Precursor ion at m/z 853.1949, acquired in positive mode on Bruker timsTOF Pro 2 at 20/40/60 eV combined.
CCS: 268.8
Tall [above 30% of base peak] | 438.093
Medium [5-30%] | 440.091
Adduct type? [2M+Na]+
Anyone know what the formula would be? C20H21N3O3S2
